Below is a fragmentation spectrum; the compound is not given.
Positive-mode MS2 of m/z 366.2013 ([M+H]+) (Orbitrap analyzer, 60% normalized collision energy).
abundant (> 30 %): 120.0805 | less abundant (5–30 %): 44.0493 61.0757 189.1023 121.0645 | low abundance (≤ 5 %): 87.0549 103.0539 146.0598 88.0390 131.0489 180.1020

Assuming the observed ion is [M+H]+, M is 366.2013 - 1.0073 = 365.1940 Da.
Filtering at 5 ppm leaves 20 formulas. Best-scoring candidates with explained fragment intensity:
C12H28N7O4P 0.0 ppm, 91%
C19H28FN3OS +0.9 ppm, 98%
C18H27N3O5 -2.9 ppm, 100%
C14H23N9O3 +4.5 ppm, 100%
Tie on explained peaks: C18H27N3O5 vs C14H23N9O3. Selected C18H27N3O5 at -2.9 ppm, RDBE 7.
The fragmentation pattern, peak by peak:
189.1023 C11H13N2O+, loss of C7H15NO4
121.0645 C8H9O+, loss of C10H19N3O4
120.0805 C8H10N+, loss of C10H18N2O5; phenylalanine immonium
61.0757 C2H9N2+, loss of C16H19NO5
44.0493 C2H6N+, loss of C16H22N2O5
Possible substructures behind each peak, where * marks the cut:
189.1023 *CCNC(=O)NC(*)Cc1ccccc1
120.0805 *NC(*)Cc1ccccc1
61.0757 *NCCN*
What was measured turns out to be COC(=O)C(Cc1ccccc1)NC(=O)NCCNC(=O)OC(C)(C)C, i.e. C18H27N3O5.
Stereochemical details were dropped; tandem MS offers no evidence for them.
